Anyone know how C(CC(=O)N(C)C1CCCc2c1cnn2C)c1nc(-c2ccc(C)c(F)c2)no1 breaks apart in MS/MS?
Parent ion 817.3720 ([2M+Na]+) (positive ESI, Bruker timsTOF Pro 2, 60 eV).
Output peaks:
High: [286.0954 420.1810]
Mid: [135.0935 157.0764 270.1239]
Low: [145.0993]
Collision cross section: 269.4
